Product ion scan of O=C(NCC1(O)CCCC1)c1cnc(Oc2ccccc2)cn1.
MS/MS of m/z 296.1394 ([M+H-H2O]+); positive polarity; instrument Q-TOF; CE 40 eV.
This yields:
77.0387 | 19 = C6H5+; 79.0545 | 19 = C6H7+; 81.0701 | 43 = C6H9+; 89.0388 | 3; 116.0497 | 24; 144.0447 | 66; 171.0556 | 100 = C10H7N2O+; 199.0507 | 32 = C11H7N2O2+; 216.0768 | 4 = C11H10N3O2+
